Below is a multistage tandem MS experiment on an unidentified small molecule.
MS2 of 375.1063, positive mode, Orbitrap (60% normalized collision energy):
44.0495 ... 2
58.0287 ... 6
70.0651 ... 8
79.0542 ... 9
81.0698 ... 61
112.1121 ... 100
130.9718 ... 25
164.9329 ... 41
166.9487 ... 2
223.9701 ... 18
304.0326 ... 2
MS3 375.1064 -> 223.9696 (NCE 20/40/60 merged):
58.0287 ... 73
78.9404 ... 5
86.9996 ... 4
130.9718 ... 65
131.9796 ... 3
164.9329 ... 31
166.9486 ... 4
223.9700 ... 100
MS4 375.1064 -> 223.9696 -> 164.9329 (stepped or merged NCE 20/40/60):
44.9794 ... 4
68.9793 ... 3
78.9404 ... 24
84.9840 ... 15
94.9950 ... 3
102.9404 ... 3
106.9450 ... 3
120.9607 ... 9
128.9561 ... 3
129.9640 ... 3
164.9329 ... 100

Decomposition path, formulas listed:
C17H25Cl2N2OS+ -(C10H17N)-> C7H8Cl2NOS+ -(C2H5NO)-> C5H3Cl2S+
{"adduct": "[M+H]+", "formula": "C17H24Cl2N2OS", "smiles": "CN(C(=O)Cc1cc(Cl)sc1Cl)C1CCCCC1N1CCCC1"}
